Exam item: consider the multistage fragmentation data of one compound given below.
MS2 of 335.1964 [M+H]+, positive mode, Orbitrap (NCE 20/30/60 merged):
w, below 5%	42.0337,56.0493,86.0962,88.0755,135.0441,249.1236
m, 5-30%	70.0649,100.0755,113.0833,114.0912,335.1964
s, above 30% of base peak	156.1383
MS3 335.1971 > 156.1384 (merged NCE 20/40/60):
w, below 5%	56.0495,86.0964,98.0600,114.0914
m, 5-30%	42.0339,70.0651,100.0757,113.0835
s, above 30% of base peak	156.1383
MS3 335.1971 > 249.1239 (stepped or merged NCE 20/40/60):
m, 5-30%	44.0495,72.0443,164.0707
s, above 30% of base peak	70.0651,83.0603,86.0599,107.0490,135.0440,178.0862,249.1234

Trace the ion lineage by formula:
C18H27N2O4+ -(C9H9NO3)-> C9H18NO+
C18H27N2O4+ -(C5H10O)-> C13H17N2O3+
{"formula": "C18H26N2O4", "smiles": "C(C)(C(=O)NCc1ccc(C(=O)O)cc1)N1CCOC(C(C)C)C1"}
